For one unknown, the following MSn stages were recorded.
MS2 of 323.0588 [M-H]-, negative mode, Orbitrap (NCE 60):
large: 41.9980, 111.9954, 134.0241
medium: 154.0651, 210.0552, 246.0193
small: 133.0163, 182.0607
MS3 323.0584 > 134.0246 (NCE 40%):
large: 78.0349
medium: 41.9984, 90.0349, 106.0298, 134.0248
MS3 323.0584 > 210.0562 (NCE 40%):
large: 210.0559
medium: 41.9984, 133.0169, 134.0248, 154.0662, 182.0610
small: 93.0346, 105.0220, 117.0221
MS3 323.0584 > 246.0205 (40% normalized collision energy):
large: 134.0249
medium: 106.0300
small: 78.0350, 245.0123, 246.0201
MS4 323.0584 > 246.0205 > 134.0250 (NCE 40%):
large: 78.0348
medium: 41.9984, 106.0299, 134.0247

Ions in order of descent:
C18H12ClN2O2- -(C11H8ClN)-> C7H4NO2-
C18H12ClN2O2- -(C5H4ClN)-> C13H8NO2-
C18H12ClN2O2- -(C6H5)-> C12H7ClN2O2- -(C5H3ClN)-> C7H4NO2-
Question: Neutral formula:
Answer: C18H13ClN2O2
Question: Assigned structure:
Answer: O=C(Nc1ccc(Oc2ccccc2)cc1)c1ccnc(Cl)c1
Question: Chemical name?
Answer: 2-chloro-N-(4-phenoxyphenyl)isonicotinamide
